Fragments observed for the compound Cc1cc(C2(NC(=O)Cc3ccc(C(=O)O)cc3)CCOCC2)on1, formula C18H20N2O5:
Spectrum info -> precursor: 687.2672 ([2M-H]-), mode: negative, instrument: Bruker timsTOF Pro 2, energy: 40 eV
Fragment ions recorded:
181.0977 11 = C9H13N2O2-
244.0971 6 = C14H14NO3-
343.1300 100 = C18H19N2O5-
CCS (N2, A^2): 272.9
